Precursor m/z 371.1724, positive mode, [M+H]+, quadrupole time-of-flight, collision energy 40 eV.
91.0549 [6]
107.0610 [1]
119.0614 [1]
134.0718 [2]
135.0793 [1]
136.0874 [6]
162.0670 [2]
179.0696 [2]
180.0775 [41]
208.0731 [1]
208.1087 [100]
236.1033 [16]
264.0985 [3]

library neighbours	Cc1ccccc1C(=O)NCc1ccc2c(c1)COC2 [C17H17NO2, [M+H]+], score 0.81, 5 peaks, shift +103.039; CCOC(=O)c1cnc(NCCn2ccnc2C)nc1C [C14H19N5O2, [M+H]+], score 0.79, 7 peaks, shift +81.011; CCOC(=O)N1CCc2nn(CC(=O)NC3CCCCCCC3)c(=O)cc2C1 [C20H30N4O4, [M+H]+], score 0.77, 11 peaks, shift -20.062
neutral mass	370.1641
candidate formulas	C19H22N4O4 (+2.8 ppm), C11H27ClN8O2S (-4.0 ppm), C17H27F4O2P (-9.1 ppm); 75 CHNOPSFCl formulas within 10 ppm
formula	C19H22N4O4
fragments	236.1033 C11H14N3O3+, 208.1087 C10H14N3O2+, 180.0775 C8H10N3O2+, 136.0874 C7H10N3+, 91.0549 C7H7+
diagnostic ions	91.0549 = benzyl/tropylium
smiles	CCOC(=O)N1CCc2nn(CC(=O)NCc3ccccc3)c(=O)cc2C1
